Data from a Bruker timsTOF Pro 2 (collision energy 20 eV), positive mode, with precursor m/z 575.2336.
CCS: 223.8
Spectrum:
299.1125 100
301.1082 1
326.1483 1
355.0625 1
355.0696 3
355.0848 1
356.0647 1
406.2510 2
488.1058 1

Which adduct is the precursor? [2M+Na]+. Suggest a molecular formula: C13H16N4O3. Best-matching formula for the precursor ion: C26H32N8NaO6+. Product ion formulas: 299.1125 C13H16N4NaO3+.
